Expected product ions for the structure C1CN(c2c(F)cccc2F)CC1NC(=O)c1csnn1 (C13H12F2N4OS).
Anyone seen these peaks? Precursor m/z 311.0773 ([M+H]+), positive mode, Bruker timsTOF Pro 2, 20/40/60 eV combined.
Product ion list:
major (> 30 %) | 84.975 140.032 142.046 180.063 182.078 197.089 283.071 311.077
moderate (5–30 %) | 120.025 126.002 154.038 195.073
